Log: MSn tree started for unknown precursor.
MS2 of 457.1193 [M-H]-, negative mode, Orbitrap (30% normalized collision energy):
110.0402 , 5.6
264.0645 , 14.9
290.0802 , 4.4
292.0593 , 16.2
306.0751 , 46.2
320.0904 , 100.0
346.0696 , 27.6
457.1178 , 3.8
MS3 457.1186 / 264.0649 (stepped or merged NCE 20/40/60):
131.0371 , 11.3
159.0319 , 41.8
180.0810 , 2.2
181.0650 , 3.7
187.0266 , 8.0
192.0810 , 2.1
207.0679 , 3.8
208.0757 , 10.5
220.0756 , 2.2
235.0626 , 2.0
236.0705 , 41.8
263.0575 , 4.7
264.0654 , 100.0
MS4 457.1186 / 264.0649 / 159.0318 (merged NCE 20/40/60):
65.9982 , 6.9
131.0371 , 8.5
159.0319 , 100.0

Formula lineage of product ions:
C26H18FN2O5-, minus C10H8FNO2 gives C16H10NO3-
FORMULA	C26H19FN2O5
SMILES	O=C(Cn1cc(C(=O)c2ccccc2)c(=O)c2cc3c(cc21)OCCO3)Nc1ccc(F)cc1
